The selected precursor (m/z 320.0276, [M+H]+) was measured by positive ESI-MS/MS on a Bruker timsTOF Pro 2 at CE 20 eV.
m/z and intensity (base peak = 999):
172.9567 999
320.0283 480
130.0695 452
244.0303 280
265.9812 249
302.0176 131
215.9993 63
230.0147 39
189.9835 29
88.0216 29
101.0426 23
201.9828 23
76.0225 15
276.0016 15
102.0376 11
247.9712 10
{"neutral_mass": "319.0201", "precursor_ion": "C13H16Cl2NO2S+", "fragments": "302.0176 C13H14Cl2NOS+, 265.9812 C9H10Cl2NO2S+, 244.0303 C11H12Cl2NO+, 230.0147 C10H10Cl2NO+, 215.9993 C9H8Cl2NO+, 172.9567 C7H3Cl2O+, 130.0695 C6H12NS+", "neutral_losses": "H2O (water) to 302.0176", "formula": "C13H15Cl2NO2S", "rdbe": "6", "groups": "amide; benzene ring; aryl chloride", "smiles": "CC1CCN(C(=O)c2ccc(Cl)cc2Cl)CCS1=O"}
